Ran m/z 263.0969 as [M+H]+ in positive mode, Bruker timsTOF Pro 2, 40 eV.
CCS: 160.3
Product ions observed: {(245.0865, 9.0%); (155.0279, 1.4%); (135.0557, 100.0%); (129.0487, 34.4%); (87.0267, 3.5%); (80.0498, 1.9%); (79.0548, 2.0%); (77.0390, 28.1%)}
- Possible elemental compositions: C12H14N4OS (+3.0 ppm), C10H19N2O2PS (-3.3 ppm), C11H16ClFN2O2 (+4.5 ppm), C13H15N2O2P (+9.6 ppm); 25 CHNOPSFCl formulas within 10 ppm
- Empirical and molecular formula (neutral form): C12H14N4OS
- Give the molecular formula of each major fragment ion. 245.0865 C12H13N4S+, 135.0557 C7H7N2O+, 129.0487 C5H9N2S+
- Predicted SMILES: c1(C(=O)Nc2nc(C)c(C)s2)cc(C2CC2)[nH]n1
